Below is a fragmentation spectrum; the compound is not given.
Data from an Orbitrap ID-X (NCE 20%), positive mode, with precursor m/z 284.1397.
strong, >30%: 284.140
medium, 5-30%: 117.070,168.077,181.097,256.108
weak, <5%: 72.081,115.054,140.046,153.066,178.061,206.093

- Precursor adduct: [M+H]+
- Determine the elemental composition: C16H17N3O2
- Resolved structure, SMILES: c1nc(NC2(c3ccccc3)CC2)ncc1C(=O)OCC
